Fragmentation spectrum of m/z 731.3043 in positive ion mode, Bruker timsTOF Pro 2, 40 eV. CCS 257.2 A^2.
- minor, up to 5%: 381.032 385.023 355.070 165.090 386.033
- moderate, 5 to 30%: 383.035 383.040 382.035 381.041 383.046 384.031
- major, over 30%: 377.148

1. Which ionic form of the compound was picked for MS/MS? [2M+Na]+
2. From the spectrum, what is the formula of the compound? C20H22N2O4
3. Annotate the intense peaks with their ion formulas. 377.148 C20H22N2NaO4+
4. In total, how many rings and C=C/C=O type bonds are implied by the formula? 11
5. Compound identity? 2-(4-cyanophenoxy)-N-[2-(3,4-dimethoxyphenyl)ethyl]-N-methylacetamide
6. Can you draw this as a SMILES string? COc1ccc(CCN(C)C(=O)COc2ccc(C#N)cc2)cc1OC
